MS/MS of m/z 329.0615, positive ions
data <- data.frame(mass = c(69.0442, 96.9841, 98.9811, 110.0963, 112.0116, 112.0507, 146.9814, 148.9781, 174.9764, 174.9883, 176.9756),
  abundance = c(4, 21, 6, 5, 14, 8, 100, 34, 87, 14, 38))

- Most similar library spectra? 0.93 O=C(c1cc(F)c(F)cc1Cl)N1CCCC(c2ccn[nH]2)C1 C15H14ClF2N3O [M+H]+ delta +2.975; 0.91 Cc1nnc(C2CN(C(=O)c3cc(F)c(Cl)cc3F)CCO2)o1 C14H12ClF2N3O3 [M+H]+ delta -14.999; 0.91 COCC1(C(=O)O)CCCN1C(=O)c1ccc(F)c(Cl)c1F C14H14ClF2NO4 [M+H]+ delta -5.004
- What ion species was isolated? [M+H]+
- Formulas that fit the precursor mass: C13H11ClF2N4O2 (+1.1 ppm), C18H13FO3S (-8.3 ppm), C14H14FO6P (+9.2 ppm); 101 CHNOPSFCl formulas within 10 ppm
- Elemental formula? C13H11ClF2N4O2
- Please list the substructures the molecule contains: amide; benzene ring; aryl fluoride; aryl chloride
- Molecular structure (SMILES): c1(C(=O)N2CCn3c(nn(C)c3=O)C2)ccc(F)c(Cl)c1F
- Instrument: Bruker timsTOF Pro 2
- Collision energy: 60 eV
- CCS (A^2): 171.9
